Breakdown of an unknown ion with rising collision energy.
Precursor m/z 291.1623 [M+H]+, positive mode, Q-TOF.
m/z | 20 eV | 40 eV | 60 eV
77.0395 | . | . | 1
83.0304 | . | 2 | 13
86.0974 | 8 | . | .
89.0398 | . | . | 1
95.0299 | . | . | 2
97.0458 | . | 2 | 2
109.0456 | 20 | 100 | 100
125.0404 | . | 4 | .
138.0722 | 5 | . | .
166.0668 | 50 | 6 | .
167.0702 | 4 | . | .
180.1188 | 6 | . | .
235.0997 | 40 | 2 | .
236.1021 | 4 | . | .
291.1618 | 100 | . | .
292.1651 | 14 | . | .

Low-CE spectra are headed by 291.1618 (C15H20FN4O+); high-CE spectra are headed by 109.0456 (C7H6F+).
So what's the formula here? C15H19FN4O. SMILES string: n1(CC(=O)N(Cc2ccc(F)cc2)C(C)(C)C)ccnn1. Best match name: N-tert-butyl-N-[(4-fluorophenyl)methyl]-2-(1H-1,2,3-triazol-1-yl)acetamide.
